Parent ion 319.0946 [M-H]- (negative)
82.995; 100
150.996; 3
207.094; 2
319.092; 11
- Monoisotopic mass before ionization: 320.1017
- Composition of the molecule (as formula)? C16H20N2OS2
- What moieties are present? amide; thiophene; thiazole
- Substance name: N-(6-tert-butyl-4,5,6,7-tetrahydro-1,3-benzothiazol-2-yl)thiophene-2-carboxamide
- Output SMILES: CC(C)(C)C1CCc2nc(NC(=O)c3cccs3)sc2C1
- Which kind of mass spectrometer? Orbitrap ID-X
- Which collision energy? 45% (normalized)
